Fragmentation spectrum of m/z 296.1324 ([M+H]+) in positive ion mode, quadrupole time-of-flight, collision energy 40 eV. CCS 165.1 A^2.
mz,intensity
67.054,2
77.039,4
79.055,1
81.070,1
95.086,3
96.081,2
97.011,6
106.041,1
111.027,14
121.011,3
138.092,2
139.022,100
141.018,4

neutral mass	295.1242
formula	C15H21NO3S
smiles	CCc1ccsc1C(=O)N1CCCC(CCC(=O)O)C1
